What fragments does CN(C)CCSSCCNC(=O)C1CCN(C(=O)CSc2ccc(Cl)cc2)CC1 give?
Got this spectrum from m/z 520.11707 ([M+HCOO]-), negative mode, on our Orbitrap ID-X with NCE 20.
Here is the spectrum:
44.99769,0.17
94.98032,0.04
136.02545,0.03
142.97215,1.00
210.07681,0.02
312.09695,0.03
369.04983,0.06
371.06439,0.48
